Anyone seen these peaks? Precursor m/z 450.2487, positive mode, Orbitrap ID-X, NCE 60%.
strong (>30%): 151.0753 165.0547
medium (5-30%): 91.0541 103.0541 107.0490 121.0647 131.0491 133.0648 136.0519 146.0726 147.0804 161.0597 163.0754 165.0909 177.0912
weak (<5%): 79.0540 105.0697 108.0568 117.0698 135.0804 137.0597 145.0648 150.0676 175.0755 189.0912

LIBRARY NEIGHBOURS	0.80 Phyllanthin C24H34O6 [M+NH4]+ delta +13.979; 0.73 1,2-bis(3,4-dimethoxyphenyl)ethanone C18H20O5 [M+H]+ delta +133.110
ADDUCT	[M+NH4]+
FORMULA	C24H32O7
FRAGMENTS	177.0912 C11H13O2+; 165.0547 C9H9O3+; 151.0753 C9H11O2+
DIAGNOSTIC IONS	121.0647 = methoxybenzyl, 107.0490 = hydroxybenzyl, 91.0541 = benzyl/tropylium
CLASS	Lignans, neolignans and related compounds > Dibenzylbutane lignans
NP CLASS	Shikimates and Phenylpropanoids > Lignans
GROUPS	methoxy, benzene ring
SMILES	COCC(Cc1ccc(OC)c(OC)c1)C(COC)Cc1cc(OC)c2c(c1)OCO2
NAME	Niranthin
REPORTED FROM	Phyllanthus niruri, Phyllanthus urinaria, Phyllanthus virgatus, Phyllanthus amarus
